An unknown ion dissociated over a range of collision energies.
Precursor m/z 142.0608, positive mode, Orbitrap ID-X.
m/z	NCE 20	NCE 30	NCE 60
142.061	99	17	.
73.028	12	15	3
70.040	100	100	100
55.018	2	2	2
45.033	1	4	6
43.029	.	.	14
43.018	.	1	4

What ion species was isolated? [M+H]+
So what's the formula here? C5H7N3O2
Canonical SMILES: c1ncn(CCC(=O)O)n1
